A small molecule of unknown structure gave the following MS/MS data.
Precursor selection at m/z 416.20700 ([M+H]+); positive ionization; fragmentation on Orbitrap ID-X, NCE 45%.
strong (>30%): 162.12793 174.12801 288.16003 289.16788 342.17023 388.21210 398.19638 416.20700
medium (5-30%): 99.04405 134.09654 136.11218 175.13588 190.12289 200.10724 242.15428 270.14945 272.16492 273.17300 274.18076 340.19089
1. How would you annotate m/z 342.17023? C20H24NO4+
2. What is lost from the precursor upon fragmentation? H2O (water) to 398.19638, CO (carbon monoxide) to 388.21210, C3H6O2 (C3H6O2 (methyl acetate or propionic acid)) to 342.17023
3. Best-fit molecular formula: C23H29NO6
4. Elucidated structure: C1(C)CC(C2CCC34C(=C(C)C(=O)C35OC(=O)C(C)=C5OC)CCCCN24)OC1=O
5. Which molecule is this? Protostemotinine
6. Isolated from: Stemona japonica, Stemona sessilifolia, Stemona kerrii, Stemona mairei
